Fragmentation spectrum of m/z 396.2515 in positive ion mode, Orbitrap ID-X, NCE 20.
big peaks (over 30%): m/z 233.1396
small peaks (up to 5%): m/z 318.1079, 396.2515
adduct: [M+H]+
formula: C21H29N7O
precursor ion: C21H30N7O+
fragments: 233.1396 C12H17N4O+
smiles: CCN1CCN(c2ncc(C(=O)N3CCN(c4ccccn4)CC3)c(C)n2)CC1
